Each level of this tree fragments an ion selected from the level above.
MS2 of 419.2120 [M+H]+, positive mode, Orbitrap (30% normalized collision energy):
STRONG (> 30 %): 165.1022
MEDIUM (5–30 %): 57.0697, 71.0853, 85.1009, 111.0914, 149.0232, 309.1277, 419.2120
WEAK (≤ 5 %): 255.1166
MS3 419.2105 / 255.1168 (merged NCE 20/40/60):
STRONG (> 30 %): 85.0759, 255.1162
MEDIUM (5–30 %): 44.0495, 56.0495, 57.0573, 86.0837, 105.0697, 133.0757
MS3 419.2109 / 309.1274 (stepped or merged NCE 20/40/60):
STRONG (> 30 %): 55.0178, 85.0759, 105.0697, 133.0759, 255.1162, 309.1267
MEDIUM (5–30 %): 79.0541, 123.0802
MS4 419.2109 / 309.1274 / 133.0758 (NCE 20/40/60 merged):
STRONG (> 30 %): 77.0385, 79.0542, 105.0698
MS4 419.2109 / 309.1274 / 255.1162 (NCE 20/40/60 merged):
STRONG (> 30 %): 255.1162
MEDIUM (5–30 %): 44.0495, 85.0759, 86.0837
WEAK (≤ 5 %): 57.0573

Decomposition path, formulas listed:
C21H31N4O3S+, minus C6H10N2 gives C15H21N2O3S+, minus C7H12O3S gives C8H9N2+
C21H31N4O3S+, minus C6H10N2 gives C15H21N2O3S+, minus C3H2O gives C12H19N2O2S+
{"formula": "C21H30N4O3S", "smiles": "N1(S(=O)(=O)c2ccc(C)c(C)c2)CCN(C(=O)CCn2nc(C)c(C)c2C)CC1"}
